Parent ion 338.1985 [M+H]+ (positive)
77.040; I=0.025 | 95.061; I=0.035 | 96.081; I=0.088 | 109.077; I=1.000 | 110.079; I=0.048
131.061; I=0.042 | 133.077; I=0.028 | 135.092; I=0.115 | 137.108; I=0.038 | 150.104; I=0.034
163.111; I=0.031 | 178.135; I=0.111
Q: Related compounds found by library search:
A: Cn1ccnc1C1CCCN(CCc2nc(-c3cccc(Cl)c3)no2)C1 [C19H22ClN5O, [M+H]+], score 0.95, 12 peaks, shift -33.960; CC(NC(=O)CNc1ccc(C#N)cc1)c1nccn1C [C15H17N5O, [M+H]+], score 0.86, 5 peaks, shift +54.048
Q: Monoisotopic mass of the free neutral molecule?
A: 337.1903
Q: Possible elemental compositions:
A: C16H32FNOS2 (+0.9 ppm), C18H28ClN3O (-2.6 ppm), C19H23N5O (+2.9 ppm), C16H33ClNO2P (-7.5 ppm), C13H28ClN5O3 (+9.4 ppm); 22 CHNOPSFCl formulas within 10 ppm
Q: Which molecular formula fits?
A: C19H23N5O
Q: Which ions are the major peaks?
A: 178.135 C10H16N3+; 135.092 C8H11N2+; 131.061 C8H7N2+; 109.077 C6H9N2+; 96.081 C6H10N+
Q: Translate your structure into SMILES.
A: Cn1ccnc1C1CCCN(CCc2nc(-c3ccccc3)no2)C1
Q: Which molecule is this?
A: 3-(1-methyl-1H-imidazol-2-yl)-1-[2-(3-phenyl-1,2,4-oxadiazol-5-yl)ethyl]piperidine
Q: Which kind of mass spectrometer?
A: Bruker timsTOF Pro 2
Q: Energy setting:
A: 60 eV
Q: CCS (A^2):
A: 177.9
